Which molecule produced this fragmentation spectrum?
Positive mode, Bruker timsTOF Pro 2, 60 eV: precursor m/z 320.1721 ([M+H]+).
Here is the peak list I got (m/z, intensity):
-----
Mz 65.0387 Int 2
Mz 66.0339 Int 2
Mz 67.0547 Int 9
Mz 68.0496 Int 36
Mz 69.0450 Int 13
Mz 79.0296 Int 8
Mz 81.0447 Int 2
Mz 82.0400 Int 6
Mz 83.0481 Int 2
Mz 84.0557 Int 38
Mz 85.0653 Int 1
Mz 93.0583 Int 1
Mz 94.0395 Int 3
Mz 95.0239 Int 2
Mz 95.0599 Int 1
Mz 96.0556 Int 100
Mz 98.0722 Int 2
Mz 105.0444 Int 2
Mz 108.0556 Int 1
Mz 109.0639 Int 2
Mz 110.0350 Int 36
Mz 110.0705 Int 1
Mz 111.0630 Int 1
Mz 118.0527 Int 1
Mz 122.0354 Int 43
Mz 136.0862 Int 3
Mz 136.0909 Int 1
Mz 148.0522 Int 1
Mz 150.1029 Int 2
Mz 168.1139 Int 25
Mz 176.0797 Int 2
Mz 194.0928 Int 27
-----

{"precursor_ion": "C15H22N5O3+", "formula": "C15H21N5O3", "name": "3-[(3,5-dimethyl-1,2-oxazol-4-yl)methyl]-1-{1-[(oxolan-3-yl)methyl]-1H-pyrazol-5-yl}urea", "smiles": "Cc1noc(C)c1CNC(=O)Nc1ccnn1CC1CCOC1"}
